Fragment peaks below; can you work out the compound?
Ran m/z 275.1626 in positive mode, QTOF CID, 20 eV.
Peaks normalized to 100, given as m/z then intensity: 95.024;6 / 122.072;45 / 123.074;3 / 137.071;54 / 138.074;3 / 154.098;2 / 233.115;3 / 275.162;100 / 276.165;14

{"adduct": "[M+H]+", "formula": "C13H18N6O", "smiles": "CCCn1nccc1C(=O)NC1CCCn2ncnc21", "name": "1-propyl-N-{5H,6H,7H,8H-[1,2,4]triazolo[1,5-a]pyridin-8-yl}-1H-pyrazole-5-carboxamide"}
